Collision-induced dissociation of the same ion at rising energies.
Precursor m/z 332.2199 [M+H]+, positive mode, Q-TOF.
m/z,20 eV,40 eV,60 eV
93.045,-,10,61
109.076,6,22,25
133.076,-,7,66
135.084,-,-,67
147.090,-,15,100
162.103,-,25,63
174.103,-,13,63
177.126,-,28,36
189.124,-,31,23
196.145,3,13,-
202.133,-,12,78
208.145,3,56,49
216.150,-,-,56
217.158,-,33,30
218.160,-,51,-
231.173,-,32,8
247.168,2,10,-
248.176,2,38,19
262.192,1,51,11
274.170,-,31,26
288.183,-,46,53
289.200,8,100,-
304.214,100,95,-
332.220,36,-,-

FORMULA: C16H25N7O
SMILES: COCc1cc(N2CCC(Cc3nnn[nH]3)C2)nc(C(C)(C)C)n1
